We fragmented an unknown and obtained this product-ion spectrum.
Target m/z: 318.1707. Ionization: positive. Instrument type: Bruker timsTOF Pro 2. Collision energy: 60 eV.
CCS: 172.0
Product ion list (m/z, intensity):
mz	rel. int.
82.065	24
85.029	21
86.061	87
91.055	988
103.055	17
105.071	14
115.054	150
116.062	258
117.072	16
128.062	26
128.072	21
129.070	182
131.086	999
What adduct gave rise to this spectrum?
[M+H]+
Top-ranked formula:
C18H23NO4
What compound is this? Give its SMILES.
O=C(O)CC1CN(C(=O)CC2CCCc3ccccc32)CCO1
